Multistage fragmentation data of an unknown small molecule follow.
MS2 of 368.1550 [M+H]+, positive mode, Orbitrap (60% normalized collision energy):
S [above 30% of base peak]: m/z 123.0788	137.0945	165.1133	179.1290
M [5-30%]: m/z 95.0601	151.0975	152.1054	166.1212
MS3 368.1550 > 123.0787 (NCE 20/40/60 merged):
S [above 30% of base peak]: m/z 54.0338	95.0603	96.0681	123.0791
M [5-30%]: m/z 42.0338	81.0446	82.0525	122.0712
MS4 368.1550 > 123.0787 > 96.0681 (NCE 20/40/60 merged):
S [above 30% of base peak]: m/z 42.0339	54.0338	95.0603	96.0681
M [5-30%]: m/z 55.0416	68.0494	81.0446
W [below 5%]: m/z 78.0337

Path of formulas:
C16H23FN5O2S+ -(C10H14FN2O2S)-> C6H9N3+ -(CHN)-> C5H8N2+
Q: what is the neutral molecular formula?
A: C16H22FN5O2S
Q: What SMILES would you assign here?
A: Cc1nc(NCCNS(=O)(=O)c2cc(F)ccc2C)cc(N(C)C)n1
